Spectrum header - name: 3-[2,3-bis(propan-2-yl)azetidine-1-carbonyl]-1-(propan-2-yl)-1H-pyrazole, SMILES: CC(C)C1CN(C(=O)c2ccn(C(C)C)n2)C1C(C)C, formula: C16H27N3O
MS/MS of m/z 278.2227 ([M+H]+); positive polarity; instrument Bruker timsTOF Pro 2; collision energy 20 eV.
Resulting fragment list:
69.070(0.06) C5H9+
95.024(0.04) C4H3N2O+
137.071(1.00) C7H9N2O+
154.098(0.26) C7H12N3O+
166.098(0.33) C8H12N3O+
278.223(0.47) C16H28N3O+
